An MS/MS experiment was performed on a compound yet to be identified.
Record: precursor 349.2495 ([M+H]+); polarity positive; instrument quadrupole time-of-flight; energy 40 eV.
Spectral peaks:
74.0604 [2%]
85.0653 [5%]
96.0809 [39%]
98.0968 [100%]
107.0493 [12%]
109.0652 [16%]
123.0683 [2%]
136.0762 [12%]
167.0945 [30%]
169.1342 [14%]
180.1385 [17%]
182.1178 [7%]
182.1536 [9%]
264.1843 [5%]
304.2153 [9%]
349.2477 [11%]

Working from [M+H]+: M = 349.2495 - 1.0073 = 348.2422 Da.
Of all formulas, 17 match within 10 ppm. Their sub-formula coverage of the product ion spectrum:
C13H32N8OS +0.7 ppm, 92%
C20H32N2O3 +2.7 ppm, 100%
C15H33ClN6O +5.1 ppm, 80%
C14H33N6O2P +5.6 ppm, 92%
C13H29FN8O2 +7.1 ppm, 92%
Looks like C20H32N2O3 is the answer: fragments fit, +2.7 ppm, RDBE 6.
The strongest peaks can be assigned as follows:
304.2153 C18H28N2O2+, loss of C2H5O
180.1385 C11H18NO+, loss of C9H15NO2
169.1342 C9H17N2O+, loss of C11H16O2
167.0945 C9H13NO2+, loss of C11H20NO
136.0762 C8H10NO+, loss of C12H23NO2
109.0652 C7H9O+, loss of C13H24N2O2
107.0493 C7H7O+, loss of C13H26N2O2
98.0968 C6H12N+, loss of C14H21NO3
96.0809 C6H10N+, loss of C14H23NO3
Everything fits Cc1ccc(C2CN(CC3CCN(C(=O)C(C)(C)C)CC3)CCO2)o1, a C20H32N2O3 molecule.
